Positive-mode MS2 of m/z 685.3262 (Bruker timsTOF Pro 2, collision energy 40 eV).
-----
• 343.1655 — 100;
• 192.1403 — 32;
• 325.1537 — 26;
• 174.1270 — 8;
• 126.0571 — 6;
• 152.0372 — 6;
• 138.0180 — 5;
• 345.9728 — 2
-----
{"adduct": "[2M+H]+", "formula": "C19H22N2O4", "fragments": "343.1655 C19H23N2O4+; 325.1537 C19H21N2O3+; 192.1403 C12H18NO+; 174.1270 C12H16N+; 138.0180 C6H4NO3+", "smiles": "COc1cc(=O)[nH]cc1C(=O)N1CCCC(CO)(c2ccccc2)C1"}
